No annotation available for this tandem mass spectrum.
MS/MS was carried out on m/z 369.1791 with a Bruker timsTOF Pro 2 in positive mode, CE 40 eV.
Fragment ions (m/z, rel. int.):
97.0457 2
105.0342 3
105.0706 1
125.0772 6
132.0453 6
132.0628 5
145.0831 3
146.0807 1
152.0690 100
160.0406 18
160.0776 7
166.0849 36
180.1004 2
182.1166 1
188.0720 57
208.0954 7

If [M+H]+ is correct, the neutral compound is 369.1791 - 1.0073 = 368.1718 Da.
Elemental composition C19H23F3N2O2 (+1.8 ppm, RDBE 8), picked from 71 formulas within 10 ppm.
Assigned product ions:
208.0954 C9H13F3NO+, loss of C10H11NO
188.0720 C11H10NO2+, loss of C8H14F3N
166.0849 C7H11F3N+, loss of C12H13NO2
160.0406 C9H6NO2+, loss of C10H18F3N
152.0690 C6H9F3N+, loss of C13H15NO2
145.0831 C8H11F2+, loss of C11H13FN2O2
132.0628 C6H8F2N+, loss of C13H16FNO2
Cleavage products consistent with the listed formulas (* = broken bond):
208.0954 *C(=O)N1CCC(C(F)(F)F)C(C)(C)C1
188.0720 *C(=O)c1cc2ccc(OCC)cc2[nH]1
160.0406 *Oc1ccc2cc(C(*)=O)[nH]c2c1
Confirmed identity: 2-[3,3-dimethyl-4-(trifluoromethyl)piperidine-1-carbonyl]-6-ethoxy-1H-indole, C19H23F3N2O2, CCOc1ccc2cc(C(=O)N3CCC(C(F)(F)F)C(C)(C)C3)[nH]c2c1
